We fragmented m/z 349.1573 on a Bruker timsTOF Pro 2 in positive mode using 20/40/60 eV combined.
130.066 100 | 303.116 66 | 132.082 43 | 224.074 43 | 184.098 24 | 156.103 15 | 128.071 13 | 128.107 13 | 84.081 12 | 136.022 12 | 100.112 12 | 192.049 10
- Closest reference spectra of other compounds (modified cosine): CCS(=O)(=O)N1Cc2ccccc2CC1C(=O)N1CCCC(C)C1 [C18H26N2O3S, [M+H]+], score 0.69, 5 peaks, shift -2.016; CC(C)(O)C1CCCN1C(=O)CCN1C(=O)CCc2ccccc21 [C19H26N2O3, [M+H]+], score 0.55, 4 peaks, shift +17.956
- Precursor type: [M+H]+
- What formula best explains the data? C18H24N2O3S
- Are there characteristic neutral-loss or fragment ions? 84.081 = tetrahydropyridinium (piperidine type)
- Structure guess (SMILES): O(CC)C(=O)N1CCC(C(=O)N2CCCSc3ccccc32)CC1
